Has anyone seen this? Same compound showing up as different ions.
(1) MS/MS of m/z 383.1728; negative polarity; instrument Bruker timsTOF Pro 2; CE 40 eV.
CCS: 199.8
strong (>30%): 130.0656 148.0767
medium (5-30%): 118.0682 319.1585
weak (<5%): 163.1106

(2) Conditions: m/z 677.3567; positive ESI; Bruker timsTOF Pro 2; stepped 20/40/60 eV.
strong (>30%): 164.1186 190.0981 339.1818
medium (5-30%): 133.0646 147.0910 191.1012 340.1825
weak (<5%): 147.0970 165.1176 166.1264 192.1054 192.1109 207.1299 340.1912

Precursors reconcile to 338.1746 from 383.1728 as [M+HCOO]-, 338.1747 from 677.3567 as [2M+H]+.
Formula: C19H22N4O2
Fragments: from the [M+HCOO]- precursor, 319.1585 C19H19N4O-; 148.0767 C9H10NO-; 130.0656 C9H8N-; 118.0682 C8H8N-
Smiles: c1(N2CCC(NC(=O)NC3c4ccccc4CC3O)C2)ccccn1
